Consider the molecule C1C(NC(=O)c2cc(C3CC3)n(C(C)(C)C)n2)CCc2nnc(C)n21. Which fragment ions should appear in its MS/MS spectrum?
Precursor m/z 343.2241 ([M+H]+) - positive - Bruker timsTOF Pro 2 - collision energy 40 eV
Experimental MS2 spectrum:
136.088 100 C7H10N3+
135.056 92 C7H7N2O+
287.162 76 C14H19N6O+
153.114 42 C7H13N4+
154.098 13
269.151 6 C14H17N6+
179.094 5 C8H11N4O+
77.040 3
